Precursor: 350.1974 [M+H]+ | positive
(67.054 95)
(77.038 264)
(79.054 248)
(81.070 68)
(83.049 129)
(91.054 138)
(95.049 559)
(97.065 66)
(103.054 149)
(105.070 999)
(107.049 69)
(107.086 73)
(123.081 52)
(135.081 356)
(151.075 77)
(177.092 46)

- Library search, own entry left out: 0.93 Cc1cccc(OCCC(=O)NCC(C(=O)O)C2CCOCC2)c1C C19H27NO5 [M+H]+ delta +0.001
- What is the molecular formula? C19H27NO5
- Annotated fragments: 135.081 C9H11O+, 105.070 C8H9+, 95.049 C6H7O+
- Precursor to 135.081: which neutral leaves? C10H17NO4
- Do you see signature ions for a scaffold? 77.038 = phenyl
- Proposed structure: Cc1ccc(C)c(OCCC(=O)NCC(C(=O)O)C2CCOCC2)c1
- Structure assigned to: 3-[3-(2,5-dimethylphenoxy)propanamido]-2-(oxan-4-yl)propanoic acid
- Instrument: Bruker timsTOF Pro 2
- Collision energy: 60 eV
- CCS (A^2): 188.7
